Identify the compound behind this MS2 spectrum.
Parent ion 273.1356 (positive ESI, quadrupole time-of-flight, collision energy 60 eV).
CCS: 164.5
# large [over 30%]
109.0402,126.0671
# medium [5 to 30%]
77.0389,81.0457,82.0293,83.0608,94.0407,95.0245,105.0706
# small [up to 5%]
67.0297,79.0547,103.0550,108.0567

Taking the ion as [M+H]+, the neutral mass is 273.1356 - 1.0073 = 272.1283 Da.
Mass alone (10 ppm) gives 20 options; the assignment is C14H16N4O2, error +3.7 ppm, RDBE 9.
Working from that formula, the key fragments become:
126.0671 C5H8N3O+, loss of C9H9NO
109.0402 C5H5N2O+, loss of C9H12N2O
105.0706 C8H9+, loss of C6H8N4O2
95.0245 C4H3N2O+, loss of C10H14N2O
94.0407 C4H4N3+, loss of C10H13NO2
83.0608 C4H7N2+, loss of C10H10N2O2
81.0457 C4H5N2+, loss of C10H12N2O2
Matched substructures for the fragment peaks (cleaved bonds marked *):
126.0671 *Nc1ccnc(OC)n1
109.0402 *c1ccnc(OC)n1
105.0706 *C(C)c1ccccc1
95.0245 *Oc1nccc(*)n1
The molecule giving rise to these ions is COc1nccc(NC(=O)NC(C)c2ccccc2)n1 (C14H16N4O2).
